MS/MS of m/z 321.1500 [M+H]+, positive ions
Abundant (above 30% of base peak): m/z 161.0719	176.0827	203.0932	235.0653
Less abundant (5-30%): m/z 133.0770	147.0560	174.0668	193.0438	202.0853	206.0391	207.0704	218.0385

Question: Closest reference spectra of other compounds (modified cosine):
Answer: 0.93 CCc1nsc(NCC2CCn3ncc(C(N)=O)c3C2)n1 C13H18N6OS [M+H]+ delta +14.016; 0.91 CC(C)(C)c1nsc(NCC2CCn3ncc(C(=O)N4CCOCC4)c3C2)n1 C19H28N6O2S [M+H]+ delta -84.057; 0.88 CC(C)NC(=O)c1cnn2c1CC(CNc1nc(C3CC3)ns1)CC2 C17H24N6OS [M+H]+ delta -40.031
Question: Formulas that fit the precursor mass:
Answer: C9H23F2N4O4P (+0.7 ppm), C14H26ClN2O2P (+2.1 ppm), C14H20N6OS (+2.5 ppm), C18H24O3S (-5.9 ppm), C18H22ClFN2 (-8.8 ppm); 41 CHNOPSFCl formulas within 10 ppm
Question: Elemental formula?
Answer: C14H20N6OS
Question: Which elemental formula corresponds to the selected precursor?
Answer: C14H21N6OS+
Question: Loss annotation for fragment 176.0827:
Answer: C5H11N3S
Question: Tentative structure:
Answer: CC(C)c1nsc(NCC2CCn3ncc(C(N)=O)c3C2)n1
Question: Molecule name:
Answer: 5-({[3-(propan-2-yl)-1,2,4-thiadiazol-5-yl]amino}methyl)-4H,5H,6H,7H-pyrazolo[1,5-a]pyridine-3-carboxamide
Question: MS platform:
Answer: Bruker timsTOF Pro 2
Question: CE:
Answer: 40 eV
Question: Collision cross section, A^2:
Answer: 172.0
